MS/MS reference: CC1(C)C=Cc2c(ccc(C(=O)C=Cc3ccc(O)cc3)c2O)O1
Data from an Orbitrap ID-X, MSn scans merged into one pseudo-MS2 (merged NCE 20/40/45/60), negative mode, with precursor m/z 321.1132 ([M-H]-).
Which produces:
[65.0396,4]
[91.0554,3]
[93.0346,16]
[117.0347,4]
[119.0500,100]
[157.0658,20]
[201.0555,8]
[321.1121,26]
